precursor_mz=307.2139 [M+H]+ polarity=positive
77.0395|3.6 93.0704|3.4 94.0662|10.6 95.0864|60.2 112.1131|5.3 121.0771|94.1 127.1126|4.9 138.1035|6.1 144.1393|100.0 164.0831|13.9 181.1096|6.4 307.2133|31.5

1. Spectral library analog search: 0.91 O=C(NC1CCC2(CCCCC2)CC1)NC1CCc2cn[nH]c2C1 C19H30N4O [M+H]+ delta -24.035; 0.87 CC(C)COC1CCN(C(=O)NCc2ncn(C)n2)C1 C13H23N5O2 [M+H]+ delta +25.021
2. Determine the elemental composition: C16H26N4O2
3. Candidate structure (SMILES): COCC1CCC(NC(=O)NC2CCc3cn[nH]c3C2)CC1
4. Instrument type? Bruker timsTOF Pro 2
5. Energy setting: 20/40/60 eV combined
6. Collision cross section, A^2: 178.9
